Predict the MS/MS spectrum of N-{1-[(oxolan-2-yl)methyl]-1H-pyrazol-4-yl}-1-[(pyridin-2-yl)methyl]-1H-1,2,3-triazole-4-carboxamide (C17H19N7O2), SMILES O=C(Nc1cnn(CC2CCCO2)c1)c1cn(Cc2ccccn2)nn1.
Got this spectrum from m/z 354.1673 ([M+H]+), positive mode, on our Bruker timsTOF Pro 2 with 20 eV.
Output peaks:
productMz = [159.056, 354.168, 121.076, 256.120, 326.161, 168.113, 92.050, 257.130, 234.112, 239.093, 119.061]
rel = [100, 63, 41, 32, 25, 11, 10, 9, 6, 5, 5]
